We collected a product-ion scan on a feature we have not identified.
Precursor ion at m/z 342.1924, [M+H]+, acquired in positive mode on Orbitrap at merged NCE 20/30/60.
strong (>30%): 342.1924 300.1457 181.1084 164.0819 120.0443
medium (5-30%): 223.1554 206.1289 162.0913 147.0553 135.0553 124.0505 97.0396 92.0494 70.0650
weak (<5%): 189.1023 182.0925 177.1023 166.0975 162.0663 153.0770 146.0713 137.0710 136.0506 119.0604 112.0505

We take [M+H]+, so the intact neutral weighs 342.1924 - 1.0073 = 341.1851 Da.
Formula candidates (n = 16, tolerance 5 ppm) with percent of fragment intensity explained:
C18H23N5O2 -0.2 ppm, 100%
C18H31NOS2 +1.2 ppm, 58%
C15H24FN5O3 -3.5 ppm, 85%
C16H28N3O3P -5.0 ppm, 66%
Of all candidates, C18H23N5O2 explains the product ions best (-0.2 ppm, RDBE 10).
Proposed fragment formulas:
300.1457 C15H18N5O2+, loss of propene (C3H6)
223.1554 C11H19N4O+, loss of C7H5NO
181.1084 C8H13N4O+, loss of C10H11NO
164.0819 C8H10N3O+, loss of C10H14N2O
124.0505 C5H6N3O+, loss of C13H18N2O
120.0443 C7H6NO+, loss of C11H18N4O
92.0494 C6H6N+, loss of C12H18N4O2
Matched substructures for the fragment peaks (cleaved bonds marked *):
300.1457 *Oc1nccnc1N1CCC(NC(=O)Cc2cccnc2)C1
223.1554 *NC1CCN(c2nccnc2OCCC)C1
181.1084 *NC1CCN(c2nccnc2O*)C1
120.0443 *C(=O)Cc1cccnc1
Assigned: N-[1-(3-PROPOXYPYRAZIN-2-YL)PYRROLIDIN-3-YL]-2-(PYRIDIN-3-YL)ACETAMIDE / C18H23N5O2 / CCCOc1nccnc1N1CCC(NC(=O)Cc2cccnc2)C1
